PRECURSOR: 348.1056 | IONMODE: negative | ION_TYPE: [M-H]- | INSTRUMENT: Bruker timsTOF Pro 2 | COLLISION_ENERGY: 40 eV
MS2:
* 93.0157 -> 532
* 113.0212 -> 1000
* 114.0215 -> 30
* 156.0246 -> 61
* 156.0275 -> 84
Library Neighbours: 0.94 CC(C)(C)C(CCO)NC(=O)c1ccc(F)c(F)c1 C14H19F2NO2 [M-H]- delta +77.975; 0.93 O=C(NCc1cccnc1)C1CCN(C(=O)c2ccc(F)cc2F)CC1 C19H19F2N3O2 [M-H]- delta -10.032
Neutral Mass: 349.1126
Formula: C18H17F2NO4
Fragments: 156.0275 C7H4F2NO-; 113.0212 C6H3F2-
Groups: ester; amide; phenol; methoxy; benzene ring; aryl fluoride
Smiles: COC(=O)C(CNC(=O)c1c(F)cccc1F)Cc1ccc(O)cc1
